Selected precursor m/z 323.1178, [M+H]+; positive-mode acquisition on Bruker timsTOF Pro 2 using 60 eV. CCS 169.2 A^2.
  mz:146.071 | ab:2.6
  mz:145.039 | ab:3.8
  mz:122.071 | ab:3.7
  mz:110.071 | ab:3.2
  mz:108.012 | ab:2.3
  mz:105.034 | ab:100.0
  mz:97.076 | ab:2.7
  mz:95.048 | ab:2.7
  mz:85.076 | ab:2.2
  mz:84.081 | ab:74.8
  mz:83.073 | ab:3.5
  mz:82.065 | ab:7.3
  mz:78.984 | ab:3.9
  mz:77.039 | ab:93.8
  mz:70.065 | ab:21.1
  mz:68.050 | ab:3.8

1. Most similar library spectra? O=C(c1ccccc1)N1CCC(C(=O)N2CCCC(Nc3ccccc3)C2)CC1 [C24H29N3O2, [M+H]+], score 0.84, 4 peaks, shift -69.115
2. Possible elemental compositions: C14H18N4O3S (+1.7 ppm), C11H17ClF2N6O (-4.7 ppm), C14H18F4N2S (-6.7 ppm); 60 CHNOPSFCl formulas within 10 ppm
3. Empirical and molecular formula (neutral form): C14H18N4O3S
4. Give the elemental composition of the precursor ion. C14H19N4O3S+
5. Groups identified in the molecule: sulfonamide; benzene ring; pyrrolidine
6. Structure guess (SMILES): CS(=O)(=O)N1CCCC1CNc1noc(-c2ccccc2)n1
